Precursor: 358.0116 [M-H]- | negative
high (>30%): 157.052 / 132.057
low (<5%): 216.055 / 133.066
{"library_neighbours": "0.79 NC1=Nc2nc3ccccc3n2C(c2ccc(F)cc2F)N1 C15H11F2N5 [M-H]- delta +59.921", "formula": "C15H11BrFN5", "fragments": "157.052 C8H5N4-", "smiles": "NC1=Nc2nc3ccccc3n2C(c2ccc(F)c(Br)c2)N1", "instrument": "Bruker timsTOF Pro 2", "collision_energy": "60 eV", "ccs": "171.4"}
